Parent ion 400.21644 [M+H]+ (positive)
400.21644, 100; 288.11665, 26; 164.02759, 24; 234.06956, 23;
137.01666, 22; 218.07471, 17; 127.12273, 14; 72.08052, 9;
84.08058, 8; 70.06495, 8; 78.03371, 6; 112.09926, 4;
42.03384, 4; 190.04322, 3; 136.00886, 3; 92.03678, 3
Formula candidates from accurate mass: C21H29N5OS (-0.3 ppm), C19H31FN3O3P (+1.1 ppm), C15H32Cl2FN7 (+2.8 ppm), C18H27F6N3 (-4.4 ppm), C26H26FN3 (-4.8 ppm); 31 CHNOPSFCl formulas within 5 ppm. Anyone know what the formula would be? C21H29N5OS. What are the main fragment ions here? 288.11665 C15H18N3OS+, 234.06956 C11H12N3OS+, 164.02759 C7H6N3S+. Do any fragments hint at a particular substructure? 84.08058 = tetrahydropyridinium (piperidine type). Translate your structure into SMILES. N1(c2nc3cnccc3s2)CCC(OCC#CCN2CCN(CC)CC2)CC1. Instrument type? Orbitrap ID-X, MSn scans merged into one pseudo-MS2. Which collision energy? stepped or merged NCE 20/40/45/60.
